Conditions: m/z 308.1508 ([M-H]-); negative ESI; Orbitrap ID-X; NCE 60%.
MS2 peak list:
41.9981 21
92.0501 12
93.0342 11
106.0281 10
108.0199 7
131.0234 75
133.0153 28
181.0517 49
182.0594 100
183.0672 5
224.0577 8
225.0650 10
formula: C17H19N5O
precursor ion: C17H18N5O-
fragments: 225.0650 C11H7N5O-; 224.0577 C11H6N5O-; 182.0594 C10H6N4-; 181.0517 C10H5N4-; 133.0153 C5HN4O-; 131.0234 C5HN5-; 106.0281 C4H2N4-; 93.0342 C6H5O-
groups: benzene ring, imidazole, pyrimidine
smiles: c1ccc(Oc2nc(NC3CCCCC3)c3[nH]cnc3n2)cc1
